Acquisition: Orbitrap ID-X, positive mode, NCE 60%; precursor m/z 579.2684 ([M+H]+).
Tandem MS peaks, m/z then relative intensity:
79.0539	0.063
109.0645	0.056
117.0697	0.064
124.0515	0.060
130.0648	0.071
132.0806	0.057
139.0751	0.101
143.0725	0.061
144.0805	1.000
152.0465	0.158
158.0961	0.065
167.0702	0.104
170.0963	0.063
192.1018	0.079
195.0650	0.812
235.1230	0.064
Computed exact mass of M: 578.2628. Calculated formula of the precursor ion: C32H39N2O8+. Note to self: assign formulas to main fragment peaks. 195.0650 C10H11O4+; 192.1018 C11H14NO2+; 167.0702 C9H11O3+; 158.0961 C11H12N+; 152.0465 C8H8O3+; 144.0805 C10H10N+; 139.0751 C8H11O2+; 130.0648 C9H8N+. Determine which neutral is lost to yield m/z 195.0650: C22H28N2O4. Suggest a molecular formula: C32H38N2O8. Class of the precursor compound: Alkaloids and derivatives > Yohimbine alkaloids. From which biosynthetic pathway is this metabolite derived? Alkaloids > Tryptophan alkaloids > Yohimbine-like alkaloids. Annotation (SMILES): C12CC3c4[nH]c5ccccc5c4CCN3CC1CC(OC(=O)c1cc(OC)c(OC)c(OC)c1)C(OC)C2C(=O)OC. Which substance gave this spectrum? Deserpidine. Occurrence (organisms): Rauvolfia tetraphylla, Rauvolfia serpentina.
